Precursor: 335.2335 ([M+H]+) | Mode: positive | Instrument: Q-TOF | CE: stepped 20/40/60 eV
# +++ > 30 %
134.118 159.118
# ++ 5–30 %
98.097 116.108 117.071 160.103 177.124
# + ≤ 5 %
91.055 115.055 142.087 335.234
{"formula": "C19H30N2O3", "smiles": "CC(O)CN(C(=O)NC1CCc2ccc(C(C)C)cc21)C(C)CO"}
